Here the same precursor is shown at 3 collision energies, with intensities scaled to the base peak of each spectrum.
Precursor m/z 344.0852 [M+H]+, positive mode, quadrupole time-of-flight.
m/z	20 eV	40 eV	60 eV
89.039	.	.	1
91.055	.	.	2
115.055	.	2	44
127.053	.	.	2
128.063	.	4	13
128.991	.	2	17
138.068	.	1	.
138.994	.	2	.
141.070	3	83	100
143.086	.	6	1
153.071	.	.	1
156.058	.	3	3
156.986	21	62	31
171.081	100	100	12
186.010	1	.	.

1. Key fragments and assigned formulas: 171.081 C12H11O+, 156.986 C7H3ClFO+, 128.991 C6H3ClF+, 128.063 C10H8+
2. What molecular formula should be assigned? C19H15ClFNO2
3. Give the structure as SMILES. COc1ccc2ccccc2c1CNC(=O)c1ccc(F)cc1Cl
